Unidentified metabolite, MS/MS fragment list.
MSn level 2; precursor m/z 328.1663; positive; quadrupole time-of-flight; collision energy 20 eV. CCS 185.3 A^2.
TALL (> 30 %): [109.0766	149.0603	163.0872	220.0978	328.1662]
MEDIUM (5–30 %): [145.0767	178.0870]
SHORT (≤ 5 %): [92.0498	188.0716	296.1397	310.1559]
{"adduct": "[M+H]+", "fragments": "220.0978 C12H14NO3+; 178.0870 C10H12NO2+; 163.0872 C9H11N2O+; 149.0603 C9H9O2+; 145.0767 C9H9N2+; 109.0766 C6H9N2+", "formula": "C18H21N3O3", "rdbe": "10", "smiles": "COCc1cccc(C(=O)NCCC(=O)Nc2ccc(C)cn2)c1"}
